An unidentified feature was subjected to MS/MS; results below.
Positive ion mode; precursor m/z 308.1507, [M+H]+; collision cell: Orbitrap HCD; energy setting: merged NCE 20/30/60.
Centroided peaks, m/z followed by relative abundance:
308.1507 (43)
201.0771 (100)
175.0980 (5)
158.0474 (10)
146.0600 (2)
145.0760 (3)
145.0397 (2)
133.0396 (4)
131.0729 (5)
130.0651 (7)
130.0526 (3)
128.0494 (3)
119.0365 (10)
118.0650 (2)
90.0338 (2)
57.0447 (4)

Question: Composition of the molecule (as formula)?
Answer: C17H17N5O
Question: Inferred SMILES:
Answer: Cc1cn(-c2ccc(NC(=O)Nc3ccccc3C)cc2)nn1
Question: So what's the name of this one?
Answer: DDX3-IN-1
